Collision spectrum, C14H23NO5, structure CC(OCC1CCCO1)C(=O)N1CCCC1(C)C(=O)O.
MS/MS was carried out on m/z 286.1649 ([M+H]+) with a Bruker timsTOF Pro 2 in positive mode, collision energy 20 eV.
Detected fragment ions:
intense (over 30%): [85.0649 [C5H9O+] 129.0911 [C7H13O2+] 130.0867 [C6H12NO2+] 240.1602 [C13H22NO3+] 286.1652 [C14H24NO5+]]
moderate (5 to 30%): [84.0810 [C5H10N+] 156.1027 [C8H14NO2+] 184.0972 [C9H14NO3+] 202.1082 [C9H16NO4+] 268.1563 [C14H22NO4+]]
faint (up to 5%): [101.0608 [C5H9O2+] 212.1630]
CCS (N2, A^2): 160.8
